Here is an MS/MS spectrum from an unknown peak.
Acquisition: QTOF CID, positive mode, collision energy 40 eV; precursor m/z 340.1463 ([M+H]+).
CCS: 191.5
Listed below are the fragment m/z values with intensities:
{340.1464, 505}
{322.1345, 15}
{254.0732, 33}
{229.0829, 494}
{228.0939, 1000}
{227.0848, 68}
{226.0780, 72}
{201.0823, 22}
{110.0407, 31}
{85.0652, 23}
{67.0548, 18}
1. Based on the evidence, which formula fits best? C19H18FN3O2
2. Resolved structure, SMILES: O=C(Nc1ccc(-c2nc3cc(F)ccc3[nH]2)cc1)C1CCOCC1
